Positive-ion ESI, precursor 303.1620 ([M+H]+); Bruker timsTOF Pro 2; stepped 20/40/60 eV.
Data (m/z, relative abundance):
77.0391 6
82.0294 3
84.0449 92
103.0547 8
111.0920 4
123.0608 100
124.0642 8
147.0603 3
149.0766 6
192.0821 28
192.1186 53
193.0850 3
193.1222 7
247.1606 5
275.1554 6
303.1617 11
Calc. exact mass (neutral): 302.1543
Best-matching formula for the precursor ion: C16H20FN4O+
Fragment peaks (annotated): 192.1186 C12H15FN+, 192.0821 C11H11FNO+, 123.0608 C8H8F+, 103.0547 C8H7+, 84.0449 C4H6NO+
Q: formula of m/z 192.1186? C12H15FN+
Interpret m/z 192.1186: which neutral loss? C4H5N3O
Diagnostic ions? 77.0391 = phenyl
Best-fit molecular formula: C16H19FN4O
How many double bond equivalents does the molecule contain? 9
Functional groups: amide, benzene ring, piperidine, aryl fluoride
SMILES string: Cc1cc(F)ccc1C1CCN(C(=O)c2cn(C)nn2)CC1
